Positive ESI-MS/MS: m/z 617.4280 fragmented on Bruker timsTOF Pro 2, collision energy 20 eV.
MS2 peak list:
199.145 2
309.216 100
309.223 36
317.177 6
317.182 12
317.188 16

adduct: [2M+H]+
neutral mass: 308.2100
formula: C17H28N2O3
precursor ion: C34H57N4O6+
fragments: 309.216 C17H29N2O3+
smiles: C1CCCC(C(=O)N2CC(C(=O)N3CCC(CCO)C3)C2)C1
